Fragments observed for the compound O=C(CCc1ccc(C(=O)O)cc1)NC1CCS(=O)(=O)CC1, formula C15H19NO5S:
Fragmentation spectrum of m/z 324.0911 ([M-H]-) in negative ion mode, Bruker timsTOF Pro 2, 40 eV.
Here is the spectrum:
strong (>30%): 63.963 [O2S-] 131.049 [C9H7O-] 148.076 [C9H10NO-] 161.097 216.140 [C14H18NO-]
medium (5-30%): 103.055 [C8H7-] 188.107 [C12H14NO-] 280.101 [C14H18NO3S-]
